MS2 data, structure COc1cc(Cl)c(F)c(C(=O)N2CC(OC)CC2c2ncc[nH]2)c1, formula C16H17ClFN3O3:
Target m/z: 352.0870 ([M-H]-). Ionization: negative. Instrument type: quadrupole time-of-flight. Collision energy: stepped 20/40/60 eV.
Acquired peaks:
105.0456	60
132.0553	5
144.9874	9
160.0499	17
160.0526	18
216.0672	5
217.0673	9
222.0442	14
264.0793	16
265.0973	7
300.0536	72
318.0663	26
318.0717	5
332.0815	100
